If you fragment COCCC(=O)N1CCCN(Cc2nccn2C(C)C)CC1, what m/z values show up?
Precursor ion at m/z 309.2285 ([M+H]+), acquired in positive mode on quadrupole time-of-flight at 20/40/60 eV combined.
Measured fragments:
ions = [(309.2293, 100, "C16H29N4O2+"), (277.2030, 5, "C15H25N4O+"), (199.1446, 15, "C10H19N2O2+"), (156.1024, 31, "C8H14NO2+"), (144.1023, 3, "C7H14NO2+"), (124.0761, 20, "C7H10NO+"), (123.0920, 75, "C7H11N2+"), (113.1076, 5, "C6H13N2+"), (82.0658, 2, "C5H8N+"), (81.0453, 54, "C4H5N2+")]
Ion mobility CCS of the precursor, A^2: 169.3
